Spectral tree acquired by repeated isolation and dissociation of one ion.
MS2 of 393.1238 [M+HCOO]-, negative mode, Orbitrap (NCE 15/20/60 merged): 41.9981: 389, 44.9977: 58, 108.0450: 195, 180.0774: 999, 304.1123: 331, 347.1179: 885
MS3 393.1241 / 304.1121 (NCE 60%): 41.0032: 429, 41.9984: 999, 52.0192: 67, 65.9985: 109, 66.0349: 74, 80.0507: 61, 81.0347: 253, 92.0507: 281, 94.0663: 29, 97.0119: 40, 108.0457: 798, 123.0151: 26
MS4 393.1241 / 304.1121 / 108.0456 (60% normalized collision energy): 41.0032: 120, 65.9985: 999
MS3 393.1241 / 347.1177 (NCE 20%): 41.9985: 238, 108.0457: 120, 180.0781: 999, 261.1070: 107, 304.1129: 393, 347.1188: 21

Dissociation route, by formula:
C17H21N4O5S-, minus CH2O2 gives C16H19N4O3S-
1. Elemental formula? C16H20N4O3S
2. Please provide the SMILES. CC(Cc1ccsc1)NC(=O)NCc1cn(C2CC2)c(=O)[nH]c1=O
